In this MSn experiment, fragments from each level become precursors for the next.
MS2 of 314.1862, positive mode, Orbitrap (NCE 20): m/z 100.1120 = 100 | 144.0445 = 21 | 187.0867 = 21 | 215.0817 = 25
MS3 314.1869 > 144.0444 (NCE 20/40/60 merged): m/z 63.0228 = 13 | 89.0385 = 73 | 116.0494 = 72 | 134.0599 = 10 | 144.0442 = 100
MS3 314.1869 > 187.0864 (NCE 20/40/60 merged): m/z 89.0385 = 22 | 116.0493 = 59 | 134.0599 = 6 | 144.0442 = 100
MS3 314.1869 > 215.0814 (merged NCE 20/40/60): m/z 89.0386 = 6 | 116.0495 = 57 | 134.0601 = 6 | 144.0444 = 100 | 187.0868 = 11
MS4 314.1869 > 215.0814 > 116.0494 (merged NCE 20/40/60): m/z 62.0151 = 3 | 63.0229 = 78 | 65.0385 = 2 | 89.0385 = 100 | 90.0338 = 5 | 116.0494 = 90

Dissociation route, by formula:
C18H24N3O2+ -(C9H18N2O)-> C9H6NO+
C18H24N3O2+ -(C7H13NO)-> C11H11N2O+
C18H24N3O2+ -(C6H13N)-> C12H11N2O2+ -(C4H5NO2)-> C8H6N+
The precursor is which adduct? [M+H]+
What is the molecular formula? C18H23N3O2
What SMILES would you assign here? CC(NC(=O)c1cc2ccccn2c1)C(=O)N1CCCCC1C
